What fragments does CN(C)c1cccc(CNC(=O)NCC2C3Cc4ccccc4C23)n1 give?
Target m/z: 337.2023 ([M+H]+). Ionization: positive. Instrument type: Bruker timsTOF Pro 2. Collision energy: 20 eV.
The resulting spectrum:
strong (>30%): 152.119 178.098 337.203
medium (5-30%): 135.092
weak (<5%): 143.086
